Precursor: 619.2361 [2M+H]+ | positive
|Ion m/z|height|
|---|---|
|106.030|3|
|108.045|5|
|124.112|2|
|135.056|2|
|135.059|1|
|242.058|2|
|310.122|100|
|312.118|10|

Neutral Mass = 309.1147
Formula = C14H19N3O3S
Fragments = 310.122 C14H20N3O3S+, 108.045 C6H6NO+
Smiles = O=C(c1cccnc1)N1CC(S(=O)(=O)NC2CCCC2)C1
Instrument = Bruker timsTOF Pro 2
Collision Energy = stepped 20/40/60 eV
